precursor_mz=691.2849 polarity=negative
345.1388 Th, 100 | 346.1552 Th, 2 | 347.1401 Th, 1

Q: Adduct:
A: [2M-H]-
Q: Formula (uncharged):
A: C17H22N4O2S
Q: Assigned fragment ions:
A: 345.1388 C17H21N4O2S-
Q: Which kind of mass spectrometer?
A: Bruker timsTOF Pro 2
Q: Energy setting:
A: 20 eV
Q: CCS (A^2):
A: 256.9
